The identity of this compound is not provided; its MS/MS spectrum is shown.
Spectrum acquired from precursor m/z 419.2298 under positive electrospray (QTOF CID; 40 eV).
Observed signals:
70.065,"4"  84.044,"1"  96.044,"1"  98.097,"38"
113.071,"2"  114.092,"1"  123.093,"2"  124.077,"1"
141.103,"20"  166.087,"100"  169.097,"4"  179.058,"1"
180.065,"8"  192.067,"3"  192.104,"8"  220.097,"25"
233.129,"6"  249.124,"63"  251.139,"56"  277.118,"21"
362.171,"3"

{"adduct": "[M+H]+", "formula": "C21H30N4O5", "groups": "amide; lactam; methoxy; tertiary amine; benzene ring", "smiles": "CCN1CCC1CNC(=O)C(=O)N(C)C1CCN(c2cc(OC)cc(OC)c2)C1=O"}
